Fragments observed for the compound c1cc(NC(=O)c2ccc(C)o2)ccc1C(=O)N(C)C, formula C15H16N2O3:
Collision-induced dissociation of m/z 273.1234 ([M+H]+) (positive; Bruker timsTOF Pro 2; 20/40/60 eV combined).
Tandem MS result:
72.044=0.26 93.034=0.04 108.045=0.03 109.029=1.00 121.029=0.26 184.076=0.04 228.066=0.74 273.124=0.66
